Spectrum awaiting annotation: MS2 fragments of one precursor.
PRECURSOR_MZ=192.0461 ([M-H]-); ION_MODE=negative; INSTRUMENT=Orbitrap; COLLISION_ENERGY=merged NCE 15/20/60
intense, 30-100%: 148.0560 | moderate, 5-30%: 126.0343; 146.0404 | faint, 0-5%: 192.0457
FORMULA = C10H8FNO2
SMILES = O=C(O)Cc1c[nH]c2cc(F)ccc12
NAME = 6-Fluoroindole-3-acetic acid
